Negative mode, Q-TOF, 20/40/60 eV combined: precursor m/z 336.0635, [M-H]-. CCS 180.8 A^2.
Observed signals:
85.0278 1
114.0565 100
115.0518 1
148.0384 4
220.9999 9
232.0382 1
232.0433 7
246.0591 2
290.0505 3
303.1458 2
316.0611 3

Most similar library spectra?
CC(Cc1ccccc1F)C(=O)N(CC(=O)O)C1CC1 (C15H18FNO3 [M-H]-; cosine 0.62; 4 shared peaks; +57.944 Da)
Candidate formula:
C12H14F3N3O3S
Structure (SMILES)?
Cc1csc(C(NC(=O)N2CCC(C(=O)O)C2)C(F)(F)F)n1
